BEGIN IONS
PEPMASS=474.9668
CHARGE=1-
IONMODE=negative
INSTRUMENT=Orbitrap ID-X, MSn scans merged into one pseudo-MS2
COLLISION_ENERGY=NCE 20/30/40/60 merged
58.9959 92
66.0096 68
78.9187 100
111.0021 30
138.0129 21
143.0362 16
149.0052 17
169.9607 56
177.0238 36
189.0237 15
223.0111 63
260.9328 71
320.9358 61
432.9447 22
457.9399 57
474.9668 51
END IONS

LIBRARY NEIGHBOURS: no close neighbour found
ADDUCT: [M-H]-
FORMULA: C14H17BrN6O2S3
FRAGMENTS: 457.9399 C14H13BrN5O2S3-; 320.9358 C9H10BrN2O2S2-; 138.0129 C5H4N3S-; 111.0021 C4H3N2S-; 78.9187 Br-; 58.9959 C2H3S-
NEUTRAL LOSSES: H3N (ammonia) to 457.9399
DIAGNOSTIC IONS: 78.9187 = bromide
NAME: Ebrotidine
SMILES: NC(N)=Nc1nc(CSCCN=CNS(=O)(=O)c2ccc(Br)cc2)cs1
